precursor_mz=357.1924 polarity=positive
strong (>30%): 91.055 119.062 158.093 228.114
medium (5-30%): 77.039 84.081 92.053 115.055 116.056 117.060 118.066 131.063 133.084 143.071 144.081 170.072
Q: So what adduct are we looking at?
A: [M+H]+
Q: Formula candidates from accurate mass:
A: C19H24N4O3 (+0.8 ppm), C15H29FO8 (+1.3 ppm), C15H20N10O (+8.3 ppm); 51 CHNOPSFCl formulas within 10 ppm
Q: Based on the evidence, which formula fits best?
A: C19H24N4O3
Q: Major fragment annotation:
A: 228.114 C13H14N3O+; 170.072 C10H8N3+; 91.055 C7H7+; 84.081 C5H10N+; 77.039 C6H5+
Q: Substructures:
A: carboxylic acid, amide, benzene ring, piperidine
Q: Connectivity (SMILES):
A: n1c(C(=O)N2CCCCC2C(=O)O)nc(C)n1-c1ccccc1C(C)C
Q: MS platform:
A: Bruker timsTOF Pro 2
Q: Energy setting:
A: 60 eV
Q: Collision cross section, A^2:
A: 186.4
